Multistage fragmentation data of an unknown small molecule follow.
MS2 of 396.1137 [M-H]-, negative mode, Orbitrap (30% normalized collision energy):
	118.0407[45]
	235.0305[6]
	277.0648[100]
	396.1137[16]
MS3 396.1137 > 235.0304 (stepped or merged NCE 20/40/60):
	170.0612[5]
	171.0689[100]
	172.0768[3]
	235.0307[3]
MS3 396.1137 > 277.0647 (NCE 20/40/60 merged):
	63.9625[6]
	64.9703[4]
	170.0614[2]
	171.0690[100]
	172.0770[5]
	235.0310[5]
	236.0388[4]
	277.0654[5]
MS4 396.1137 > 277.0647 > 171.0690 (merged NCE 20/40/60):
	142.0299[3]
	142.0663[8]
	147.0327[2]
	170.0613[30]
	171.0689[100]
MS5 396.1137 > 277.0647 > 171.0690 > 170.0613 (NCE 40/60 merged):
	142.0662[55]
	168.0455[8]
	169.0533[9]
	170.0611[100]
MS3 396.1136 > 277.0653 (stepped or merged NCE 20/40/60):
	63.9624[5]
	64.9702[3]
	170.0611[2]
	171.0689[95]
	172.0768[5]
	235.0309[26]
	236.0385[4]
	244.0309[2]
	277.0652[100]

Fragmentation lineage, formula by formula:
C19H18N5O3S- -(C6H5N3)-> C13H13N2O3S- -(C2H4NO2S)-> C11H9NO- -(H)-> C11H8NO-
1. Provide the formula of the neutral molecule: C19H19N5O3S
2. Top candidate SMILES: CC(NS(=O)(=O)c1cc2c3c(c1)CC(=O)N3CCC2)c1nnc2ccccn12
